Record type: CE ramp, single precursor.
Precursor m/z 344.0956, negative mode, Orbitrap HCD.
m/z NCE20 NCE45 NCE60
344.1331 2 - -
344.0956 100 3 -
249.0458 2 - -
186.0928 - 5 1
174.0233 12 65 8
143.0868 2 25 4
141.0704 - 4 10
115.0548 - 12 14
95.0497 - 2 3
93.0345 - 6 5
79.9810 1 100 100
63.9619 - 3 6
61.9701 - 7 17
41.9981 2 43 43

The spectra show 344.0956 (C18H18NO4S-) as the strongest signal at low energy, with 79.9810 (H2NO2S-) taking its place at high energy.
Ion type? [M-H]-. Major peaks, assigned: 174.0233 C6H8NO3S-, 143.0868 C11H11-, 141.0704 C11H9-, 115.0548 C9H7-, 79.9810 H2NO2S-, 61.9701 NOS-, 41.9981 CNO-. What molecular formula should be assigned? C18H19NO4S. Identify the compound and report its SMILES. Cc1cc(S(=O)(=O)NC(=O)C2CC23CCc2ccccc23)c(C)o1.
